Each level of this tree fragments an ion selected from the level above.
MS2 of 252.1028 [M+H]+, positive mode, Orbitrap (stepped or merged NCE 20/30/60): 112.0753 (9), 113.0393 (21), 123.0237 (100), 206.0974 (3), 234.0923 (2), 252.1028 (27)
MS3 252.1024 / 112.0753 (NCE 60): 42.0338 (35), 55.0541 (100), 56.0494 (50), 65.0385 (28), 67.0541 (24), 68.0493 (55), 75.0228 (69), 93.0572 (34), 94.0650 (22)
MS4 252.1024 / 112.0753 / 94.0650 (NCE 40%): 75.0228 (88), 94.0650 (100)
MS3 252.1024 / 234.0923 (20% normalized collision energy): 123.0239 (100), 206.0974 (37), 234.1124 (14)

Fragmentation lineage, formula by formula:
C13H15FNO3+, minus C7H5FO2 gives C6H10NO+, minus H2O gives C6H8N+
C13H15FNO3+, minus H2O gives C13H13FNO2+
{"formula": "C13H14FNO3", "smiles": "C1CC(C(=O)O)CCN1C(=O)c1ccc(F)cc1"}
